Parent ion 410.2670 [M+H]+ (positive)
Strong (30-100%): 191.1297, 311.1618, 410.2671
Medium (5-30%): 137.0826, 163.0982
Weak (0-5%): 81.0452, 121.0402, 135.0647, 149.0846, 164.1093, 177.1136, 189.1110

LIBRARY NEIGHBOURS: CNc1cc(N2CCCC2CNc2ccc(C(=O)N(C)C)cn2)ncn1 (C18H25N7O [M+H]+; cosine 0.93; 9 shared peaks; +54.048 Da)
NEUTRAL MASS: 409.2590
FORMULA: C22H31N7O
SMILES: c1cc(NCC2CCCN2c2cc(NC)ncn2)ncc1C(=O)N1CCC(C)CC1
INSTRUMENT: Bruker timsTOF Pro 2
COLLISION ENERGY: stepped 20/40/60 eV
CCS: 211.7
